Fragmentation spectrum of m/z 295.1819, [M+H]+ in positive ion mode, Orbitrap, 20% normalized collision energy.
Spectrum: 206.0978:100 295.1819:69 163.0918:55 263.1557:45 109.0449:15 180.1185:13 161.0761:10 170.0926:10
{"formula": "C16H23FN2O2", "diagnostic_ions": "109.0449 = fluorobenzyl", "smiles": "COCC(C)NC(=O)N1CCC(Cc2ccc(F)cc2)C1"}
